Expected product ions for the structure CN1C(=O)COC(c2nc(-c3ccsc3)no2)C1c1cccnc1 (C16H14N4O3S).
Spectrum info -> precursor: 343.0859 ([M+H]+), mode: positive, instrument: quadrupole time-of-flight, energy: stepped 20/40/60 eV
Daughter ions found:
- +++ [> 30 %]: 92.0499 [C6H6N+], 133.0762 [C8H9N2+], 135.0920 [C8H11N2+], 191.0818 [C10H11N2O2+], 343.0863 [C16H15N4O3S+]
- ++ [5–30 %]: 80.0500 [C5H6N+], 106.0656 [C7H8N+], 118.0529 [C7H6N2+], 120.0448 [C7H6NO+], 121.0766 [C7H9N2+], 123.0015 [C5H3N2S+], 125.0172 [C5H5N2S+], 134.0742, 150.9964 [C6H3N2OS+], 161.0712 [C9H9N2O+], 163.0871 [C9H11N2O+]
